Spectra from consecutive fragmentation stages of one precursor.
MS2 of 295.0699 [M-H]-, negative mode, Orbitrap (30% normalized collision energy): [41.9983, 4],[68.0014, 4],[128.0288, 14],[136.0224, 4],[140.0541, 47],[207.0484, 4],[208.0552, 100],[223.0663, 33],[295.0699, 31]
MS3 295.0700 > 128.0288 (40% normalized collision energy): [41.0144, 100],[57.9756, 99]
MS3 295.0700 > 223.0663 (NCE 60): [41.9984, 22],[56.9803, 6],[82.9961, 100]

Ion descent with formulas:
C12H15N4OS2- -(C8H9NOS)-> C4H6N3S-
Neutral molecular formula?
C12H16N4OS2
Write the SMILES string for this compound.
N(C(=O)N(C)C(C)c1cccs1)c1nnc(CC)s1
Putative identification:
3-(5-ethyl-1,3,4-thiadiazol-2-yl)-1-methyl-1-[1-(thiophen-2-yl)ethyl]urea
